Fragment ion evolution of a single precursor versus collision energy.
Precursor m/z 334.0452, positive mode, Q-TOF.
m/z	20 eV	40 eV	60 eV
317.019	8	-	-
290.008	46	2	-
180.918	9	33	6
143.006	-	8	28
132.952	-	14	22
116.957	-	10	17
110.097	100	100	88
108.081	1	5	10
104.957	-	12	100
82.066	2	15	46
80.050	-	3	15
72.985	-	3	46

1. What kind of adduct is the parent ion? [M+NH4]+
2. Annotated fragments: 290.008 C11H13ClNO2S2+, 180.918 C4H2ClO2S2+, 116.957 C4H2ClS+, 110.097 C7H12N+, 82.066 C5H8N+, 80.050 C5H6N+
3. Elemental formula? C12H13ClN2O2S2
4. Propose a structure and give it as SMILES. N#CC1(N(C2CC2)S(=O)(=O)c2ccc(Cl)s2)CCC1
